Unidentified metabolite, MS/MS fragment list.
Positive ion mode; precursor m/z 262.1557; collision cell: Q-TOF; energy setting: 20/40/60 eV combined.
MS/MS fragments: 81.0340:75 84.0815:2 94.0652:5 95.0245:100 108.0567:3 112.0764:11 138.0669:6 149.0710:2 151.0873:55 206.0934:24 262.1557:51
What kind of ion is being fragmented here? [M+H]+
Molecular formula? C14H19N3O2
Top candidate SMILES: CN(Cc1ccoc1)C(=O)c1cnn(C(C)(C)C)c1
